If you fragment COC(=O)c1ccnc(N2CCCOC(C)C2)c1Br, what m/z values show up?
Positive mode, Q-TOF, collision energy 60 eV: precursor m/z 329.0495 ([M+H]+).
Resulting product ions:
peak_list = {104.0376: (0.37, "C6H4N2+"), 118.0532: (0.26, "C7H6N2+"), 131.0612: (0.27, "C8H7N2+"), 132.0319: (0.59, "C7H4N2O+"), 137.0477: (0.28, "C7H7NO2+"), 143.9446: 0.28, 155.9448: (1.00, "C5H3BrN+"), 170.9321: (0.30, "C5H2BrNO+"), 170.9554: (0.27, "C5H4BrN2+"), 177.0664: (0.33, "C9H9N2O2+"), 182.9558: (0.35, "C6H4BrN2+"), 198.9507: (0.37, "C6H4BrN2O+"), 210.9506: (0.66, "C7H4BrN2O+"), 213.9500: (0.24, "C7H5BrNO2+"), 242.9771: (0.48, "C8H8BrN2O2+"), 254.9770: (0.52, "C9H8BrN2O2+")}
